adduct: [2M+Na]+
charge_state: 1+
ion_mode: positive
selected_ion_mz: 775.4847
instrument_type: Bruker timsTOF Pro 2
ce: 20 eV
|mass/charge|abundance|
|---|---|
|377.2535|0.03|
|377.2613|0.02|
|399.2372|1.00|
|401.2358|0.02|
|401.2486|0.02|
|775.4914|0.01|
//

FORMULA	C20H32N4O3
FRAGMENTS	399.2372 C20H32N4NaO3+
